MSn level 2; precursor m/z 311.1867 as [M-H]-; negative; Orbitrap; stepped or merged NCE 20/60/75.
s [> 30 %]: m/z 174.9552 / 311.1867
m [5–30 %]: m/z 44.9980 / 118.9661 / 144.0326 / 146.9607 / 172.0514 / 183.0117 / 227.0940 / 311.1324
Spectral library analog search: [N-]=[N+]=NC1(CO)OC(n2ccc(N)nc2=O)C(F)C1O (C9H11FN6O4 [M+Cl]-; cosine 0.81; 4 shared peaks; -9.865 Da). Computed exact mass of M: 312.1950. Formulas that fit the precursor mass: C10H28N6O3S (-1.2 ppm), C18H24N4O (-3.3 ppm), C12H29ClN4O3 (+3.7 ppm); 12 CHNOPSFCl formulas within 5 ppm. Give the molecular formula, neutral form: C18H24N4O. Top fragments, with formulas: 227.0940 C12H11N4O-; 172.0514 C9H6N3O-; 144.0326 C8H4N2O-. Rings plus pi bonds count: 9. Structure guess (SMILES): O=C(c1c[nH]c2ncccc12)N1CCN(C2CCCCC2)CC1. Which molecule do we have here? 1-CYCLOHEXYL-4-{1H-PYRROLO[2,3-B]PYRIDINE-3-CARBONYL}PIPERAZINE.
